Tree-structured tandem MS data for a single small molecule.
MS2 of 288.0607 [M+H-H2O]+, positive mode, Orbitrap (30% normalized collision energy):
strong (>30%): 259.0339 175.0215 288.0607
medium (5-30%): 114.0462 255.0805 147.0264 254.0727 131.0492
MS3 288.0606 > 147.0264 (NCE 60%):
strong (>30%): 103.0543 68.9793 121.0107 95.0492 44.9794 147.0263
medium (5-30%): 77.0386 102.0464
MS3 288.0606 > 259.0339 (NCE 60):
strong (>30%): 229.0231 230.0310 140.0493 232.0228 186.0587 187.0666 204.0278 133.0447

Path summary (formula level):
C14H11FN3OS+ -(C5H4FN3O)-> C9H7S+
C14H11FN3OS+ -(CH3N)-> C13H8FN2OS+
FORMULA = C14H12FN3O2S
SMILES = OC(CNc1ncc(F)cn1)c1ccc(-c2ccco2)s1
